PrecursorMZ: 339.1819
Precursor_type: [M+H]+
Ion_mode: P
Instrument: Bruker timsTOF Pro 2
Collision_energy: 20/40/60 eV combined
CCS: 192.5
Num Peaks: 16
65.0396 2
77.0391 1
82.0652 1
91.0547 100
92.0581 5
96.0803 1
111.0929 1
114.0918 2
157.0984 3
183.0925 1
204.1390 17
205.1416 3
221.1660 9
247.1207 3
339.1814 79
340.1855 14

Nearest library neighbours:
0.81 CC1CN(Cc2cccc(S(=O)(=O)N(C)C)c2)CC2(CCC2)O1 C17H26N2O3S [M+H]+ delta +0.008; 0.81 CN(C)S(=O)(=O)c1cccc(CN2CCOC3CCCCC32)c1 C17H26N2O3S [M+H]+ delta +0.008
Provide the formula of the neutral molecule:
C19H22N4O2
Parent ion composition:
C19H23N4O2+
Formula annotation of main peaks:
221.1660 C13H21N2O+, 204.1390 C13H18NO+, 91.0547 C7H7+
Proposed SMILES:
c1cccc(CN2CCC(CO)C(NC(=O)c3cc(C#N)c[nH]3)C2)c1
